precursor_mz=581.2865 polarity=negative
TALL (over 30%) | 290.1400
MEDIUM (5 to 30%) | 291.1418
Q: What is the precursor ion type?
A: [2M-H]-
Q: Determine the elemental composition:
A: C16H21NO4
Q: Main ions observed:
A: 290.1400 C16H20NO4-
Q: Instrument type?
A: Bruker timsTOF Pro 2
Q: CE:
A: 20 eV
Q: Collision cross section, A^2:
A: 242.9
